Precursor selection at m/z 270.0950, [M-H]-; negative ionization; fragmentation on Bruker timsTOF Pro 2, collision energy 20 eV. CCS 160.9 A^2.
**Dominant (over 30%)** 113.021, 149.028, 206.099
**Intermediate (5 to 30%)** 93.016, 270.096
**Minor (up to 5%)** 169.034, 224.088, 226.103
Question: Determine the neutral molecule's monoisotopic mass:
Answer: 271.1020
Question: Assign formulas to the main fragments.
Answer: 224.088 C12H12F2NO-, 206.099 C12H13FNO-, 149.028 C8H4FNO-, 113.021 C6H3F2-
Question: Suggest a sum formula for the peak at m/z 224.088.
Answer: C12H12F2NO-
Question: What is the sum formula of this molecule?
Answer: C13H15F2NO3
Question: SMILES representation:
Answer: CC(C)CN(CC(=O)O)C(=O)c1cc(F)ccc1F
